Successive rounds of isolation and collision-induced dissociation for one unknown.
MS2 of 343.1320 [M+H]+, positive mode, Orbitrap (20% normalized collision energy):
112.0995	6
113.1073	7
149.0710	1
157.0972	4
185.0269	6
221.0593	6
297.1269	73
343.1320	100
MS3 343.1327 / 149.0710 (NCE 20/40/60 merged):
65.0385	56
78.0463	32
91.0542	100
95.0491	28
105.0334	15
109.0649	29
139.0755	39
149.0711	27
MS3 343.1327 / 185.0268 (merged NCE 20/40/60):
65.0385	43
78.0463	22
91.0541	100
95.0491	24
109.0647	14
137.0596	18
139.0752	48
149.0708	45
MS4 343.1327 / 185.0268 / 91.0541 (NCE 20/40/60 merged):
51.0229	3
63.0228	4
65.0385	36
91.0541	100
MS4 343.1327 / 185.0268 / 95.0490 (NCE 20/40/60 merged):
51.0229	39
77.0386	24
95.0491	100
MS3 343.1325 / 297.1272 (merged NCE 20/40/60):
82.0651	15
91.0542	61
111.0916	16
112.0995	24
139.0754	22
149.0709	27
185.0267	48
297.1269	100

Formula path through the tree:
C15H23N2O5S+, minus C7H14N2O2 gives C8H9O3S+, minus CH2O3S gives C7H7+
C15H23N2O5S+, minus C7H14N2O2 gives C8H9O3S+, minus C2H2O2S gives C6H7O+
C15H23N2O5S+, minus CH2O2 gives C14H21N2O3S+
{"formula": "C15H22N2O5S", "smiles": "COc1ccc(S(=O)(=O)N2CCCN(CC(=O)O)CC2)cc1C"}
